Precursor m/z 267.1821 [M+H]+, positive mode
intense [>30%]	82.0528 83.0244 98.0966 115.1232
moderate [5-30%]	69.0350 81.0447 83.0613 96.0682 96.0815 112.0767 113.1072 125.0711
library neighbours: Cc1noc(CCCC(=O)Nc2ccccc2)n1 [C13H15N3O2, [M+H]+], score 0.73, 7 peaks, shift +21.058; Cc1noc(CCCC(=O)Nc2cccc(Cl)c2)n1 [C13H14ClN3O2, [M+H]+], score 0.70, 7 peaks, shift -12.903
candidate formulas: C13H22N4O2 (+2.1 ppm), C10H23FN4O3 (-2.2 ppm), C12H27ClN2O2 (-4.8 ppm), C8H23ClN8 (+5.3 ppm); 6 CHNOPSFCl formulas within 10 ppm
formula: C13H22N4O2
precursor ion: C13H23N4O2+
groups: amide, secondary amine, piperazine
name: 1-(3,5-dimethylpiperazin-1-yl)-4-(3-methyl-1,2,4-oxadiazol-5-yl)butan-1-one
smiles: Cc1noc(CCCC(=O)N2CC(C)NC(C)C2)n1
instrument: Bruker timsTOF Pro 2
collision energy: 60 eV
ccs: 162.5
